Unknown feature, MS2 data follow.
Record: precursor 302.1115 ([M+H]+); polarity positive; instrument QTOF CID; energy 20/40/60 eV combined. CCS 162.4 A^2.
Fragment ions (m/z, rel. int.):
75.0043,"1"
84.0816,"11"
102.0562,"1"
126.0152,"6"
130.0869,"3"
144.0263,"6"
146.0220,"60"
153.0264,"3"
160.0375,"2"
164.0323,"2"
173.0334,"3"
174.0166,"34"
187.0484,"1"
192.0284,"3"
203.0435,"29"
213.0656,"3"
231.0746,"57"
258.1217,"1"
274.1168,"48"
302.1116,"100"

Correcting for [M+H]+, the parent compound comes out at 302.1115 - 1.0073 = 301.1042 Da.
Formula: C13H14F3N3O2, +1.4 ppm, RDBE 7 (one of 37 candidates at 10 ppm).
Here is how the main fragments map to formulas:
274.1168 C12H15F3N3O+, loss of carbon monoxide (CO)
231.0746 C10H10F3N2O+, loss of C3H5NO
203.0435 C8H6F3N2O+, loss of C5H9NO
174.0166 C7H3F3NO+, loss of C6H12N2O
146.0220 C6H3F3N+, loss of C7H12N2O2
126.0152 C6H2F2N+, loss of C7H13FN2O2
84.0816 C5H10N+, loss of C8H5F3N2O2
Bond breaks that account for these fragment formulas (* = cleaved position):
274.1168 *NCCCN(C(=O)c1cccc(C(F)(F)F)n1)C(*)C
203.0435 *CN(*)C(=O)c1cccc(C(F)(F)F)n1
174.0166 *C(=O)c1cccc(C(F)(F)F)n1
146.0220 *c1cccc(C(F)(F)F)n1
With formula C13H14F3N3O2, the structure that explains the spectrum is CC1C(=O)NCCCN1C(=O)c1cccc(C(F)(F)F)n1.
